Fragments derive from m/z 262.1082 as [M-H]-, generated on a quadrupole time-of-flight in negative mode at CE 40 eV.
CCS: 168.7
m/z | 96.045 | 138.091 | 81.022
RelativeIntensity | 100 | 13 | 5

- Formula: C14H17NO4
- Calculated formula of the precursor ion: C14H16NO4-
- Exercise: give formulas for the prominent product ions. 138.091 C8H12NO-; 96.045 C5H6NO-; 81.022 C4H3NO-
- Loss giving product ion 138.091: C6H4O3
- SMILES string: C1(CC(=O)NCc2ccc(C(=O)O)o2)CC=CCC1
